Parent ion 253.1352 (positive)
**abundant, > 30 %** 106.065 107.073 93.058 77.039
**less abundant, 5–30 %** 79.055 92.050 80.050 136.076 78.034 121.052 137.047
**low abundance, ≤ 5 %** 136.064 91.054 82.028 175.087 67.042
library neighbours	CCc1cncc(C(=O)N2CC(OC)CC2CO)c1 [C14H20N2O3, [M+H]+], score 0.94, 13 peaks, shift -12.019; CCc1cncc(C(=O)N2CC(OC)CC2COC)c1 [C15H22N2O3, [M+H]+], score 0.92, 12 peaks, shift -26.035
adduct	[M+H]+
neutral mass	252.1274
formula	C13H17FN2O2
smiles	CCc1cncc(C(=O)N2CC(F)CC2CO)c1
instrument	Bruker timsTOF Pro 2
collision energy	60 eV
ccs	159.9
